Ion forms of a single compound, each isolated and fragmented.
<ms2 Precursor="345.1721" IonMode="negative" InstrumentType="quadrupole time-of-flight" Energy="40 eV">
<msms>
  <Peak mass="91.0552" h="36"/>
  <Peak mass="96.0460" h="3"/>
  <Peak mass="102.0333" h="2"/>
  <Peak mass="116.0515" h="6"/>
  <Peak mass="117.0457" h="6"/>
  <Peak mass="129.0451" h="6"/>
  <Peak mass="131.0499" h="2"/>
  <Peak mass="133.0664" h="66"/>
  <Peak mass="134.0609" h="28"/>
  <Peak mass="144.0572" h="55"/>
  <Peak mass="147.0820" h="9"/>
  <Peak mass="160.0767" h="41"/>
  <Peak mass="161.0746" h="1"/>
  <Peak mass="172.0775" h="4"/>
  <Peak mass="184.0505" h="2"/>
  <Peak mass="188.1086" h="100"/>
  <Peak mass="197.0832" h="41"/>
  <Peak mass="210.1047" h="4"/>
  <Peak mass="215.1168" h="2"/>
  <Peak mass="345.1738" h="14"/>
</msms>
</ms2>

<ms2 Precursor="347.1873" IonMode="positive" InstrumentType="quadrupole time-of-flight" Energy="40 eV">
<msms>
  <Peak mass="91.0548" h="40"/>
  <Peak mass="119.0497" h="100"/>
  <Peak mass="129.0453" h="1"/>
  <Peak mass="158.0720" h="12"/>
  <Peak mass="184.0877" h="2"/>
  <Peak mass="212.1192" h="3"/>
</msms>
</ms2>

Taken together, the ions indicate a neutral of 346.1794 from 345.1721 as [M-H]-; 346.1800 from 347.1873 as [M+H]+.
FORMULA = C21H22N4O
FRAGMENTS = from the [M-H]- precursor, 197.0832 C11H9N4-, 188.1086 C12H14NO-, 160.0767 C10H10NO-, 144.0572 C8H6N3-, 133.0664 C9H9O-
SMILES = Cc1ccccc1C(=O)NC1CCN(c2cnc3ccccc3n2)CC1
